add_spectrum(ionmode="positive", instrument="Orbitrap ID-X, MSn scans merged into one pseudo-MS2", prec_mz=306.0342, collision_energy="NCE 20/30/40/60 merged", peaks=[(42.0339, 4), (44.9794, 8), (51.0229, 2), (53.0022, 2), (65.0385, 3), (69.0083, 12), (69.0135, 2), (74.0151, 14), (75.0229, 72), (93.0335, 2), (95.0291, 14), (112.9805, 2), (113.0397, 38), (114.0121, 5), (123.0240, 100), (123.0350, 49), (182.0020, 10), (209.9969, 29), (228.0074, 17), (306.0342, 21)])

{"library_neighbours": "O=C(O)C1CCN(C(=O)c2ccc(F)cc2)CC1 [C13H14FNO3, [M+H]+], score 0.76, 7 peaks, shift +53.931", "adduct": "[M+H]+", "formula": "C13H8FN3O3S", "fragments": "209.9969 C7H4N3O3S+; 95.0291 C6H4F+; 75.0229 C6H3+", "groups": "benzene ring, thiazole, aryl fluoride", "smiles": "Cc1nnc2sc(=C(O)c3ccc(F)cc3)c(=O)n2c1=O"}
